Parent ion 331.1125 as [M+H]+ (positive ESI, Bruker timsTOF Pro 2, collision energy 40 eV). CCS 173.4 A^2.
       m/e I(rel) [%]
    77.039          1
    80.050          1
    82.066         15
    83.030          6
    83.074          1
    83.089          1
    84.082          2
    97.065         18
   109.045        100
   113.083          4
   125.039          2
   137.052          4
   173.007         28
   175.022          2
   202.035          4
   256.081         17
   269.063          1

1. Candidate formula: C14H19FN2O4S
2. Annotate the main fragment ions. 173.007 C7H6FO2S+; 109.045 C7H6F+; 97.065 C6H9O+
3. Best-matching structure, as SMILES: Cc1ccc(F)cc1S(=O)(=O)NCC1(C(N)=O)CCOCC1
